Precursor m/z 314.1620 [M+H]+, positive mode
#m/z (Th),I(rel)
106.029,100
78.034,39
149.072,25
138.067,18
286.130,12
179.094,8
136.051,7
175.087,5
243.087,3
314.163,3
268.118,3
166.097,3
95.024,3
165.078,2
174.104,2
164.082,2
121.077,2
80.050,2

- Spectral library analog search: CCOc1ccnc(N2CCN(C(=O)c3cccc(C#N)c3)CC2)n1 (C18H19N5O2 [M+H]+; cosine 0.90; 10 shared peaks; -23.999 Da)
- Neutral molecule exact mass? 313.1539
- Formula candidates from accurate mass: C16H19N5O2 (+2.7 ppm), C16H27NOS2 (+4.2 ppm), C11H25FN3O4P (-6.2 ppm), C13H29ClNO3P (-8.4 ppm), C9H24FN7S2 (+9.1 ppm); 27 CHNOPSFCl formulas within 10 ppm
- What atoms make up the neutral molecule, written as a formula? C16H19N5O2
- Neutral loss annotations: C2H4 (ethylene) to 286.130
- SMILES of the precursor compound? CCOc1ccnc(N2CCN(C(=O)c3ccncc3)CC2)n1
- MS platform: Bruker timsTOF Pro 2
- Collision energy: 40 eV
- CCS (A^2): 175.2
